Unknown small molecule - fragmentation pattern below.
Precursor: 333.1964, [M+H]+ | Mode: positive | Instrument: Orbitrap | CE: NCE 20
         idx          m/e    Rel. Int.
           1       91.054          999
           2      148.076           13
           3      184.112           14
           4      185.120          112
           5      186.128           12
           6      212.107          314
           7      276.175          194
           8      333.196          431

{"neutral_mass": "332.1889", "fragments": "212.107 C14H14NO+; 185.120 C13H15N+; 91.054 C7H7+", "formula": "C22H24N2O", "smiles": "Cc1ccc(-c2cc(C(=O)N(C)Cc3ccccc3)c(C)[nH]2)cc1C"}
